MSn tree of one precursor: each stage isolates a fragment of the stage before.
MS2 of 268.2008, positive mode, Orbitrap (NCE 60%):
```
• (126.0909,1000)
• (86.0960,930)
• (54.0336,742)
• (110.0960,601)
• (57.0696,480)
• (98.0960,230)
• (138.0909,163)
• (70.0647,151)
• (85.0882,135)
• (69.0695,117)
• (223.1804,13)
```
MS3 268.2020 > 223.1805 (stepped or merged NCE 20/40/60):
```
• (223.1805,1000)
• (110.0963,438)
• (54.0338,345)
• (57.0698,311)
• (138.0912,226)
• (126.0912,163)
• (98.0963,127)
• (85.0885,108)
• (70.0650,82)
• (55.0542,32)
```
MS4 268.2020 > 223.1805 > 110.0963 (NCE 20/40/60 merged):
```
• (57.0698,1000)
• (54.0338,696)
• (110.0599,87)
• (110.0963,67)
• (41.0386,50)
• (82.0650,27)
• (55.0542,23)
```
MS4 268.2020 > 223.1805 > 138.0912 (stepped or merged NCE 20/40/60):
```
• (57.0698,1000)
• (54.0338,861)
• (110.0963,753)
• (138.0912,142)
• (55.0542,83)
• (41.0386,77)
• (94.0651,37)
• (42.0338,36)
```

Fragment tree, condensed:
C14H26N3O2+ -(CH3NO)-> C13H23N2O+ -(C6H11NO)-> C7H12N+
C14H26N3O2+ -(CH3NO)-> C13H23N2O+ -(C5H11N)-> C8H12NO+
Adduct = [M+H]+
Formula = C14H25N3O2
Smiles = CC(C)C(C)(NCc1nc(C(C)(C)C)co1)C(N)=O
